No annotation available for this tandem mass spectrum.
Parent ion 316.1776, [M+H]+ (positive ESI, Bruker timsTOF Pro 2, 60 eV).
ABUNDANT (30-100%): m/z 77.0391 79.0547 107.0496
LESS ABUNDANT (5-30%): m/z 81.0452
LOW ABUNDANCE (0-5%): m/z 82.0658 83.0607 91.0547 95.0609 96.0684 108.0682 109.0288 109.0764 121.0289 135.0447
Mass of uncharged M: 315.1695
Any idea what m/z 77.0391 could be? C6H5+
Proposed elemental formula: C16H21N5O2
Rings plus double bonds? 9
List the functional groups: amide; tertiary amine; pyrrolidine; furan
Annotation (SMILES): CN(C)C1CN(C(=O)c2ccoc2C2CC2)CC1n1ccnn1
Which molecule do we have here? (3R,4S)-1-(2-cyclopropylfuran-3-carbonyl)-N,N-dimethyl-4-(1H-1,2,3-triazol-1-yl)pyrrolidin-3-amine
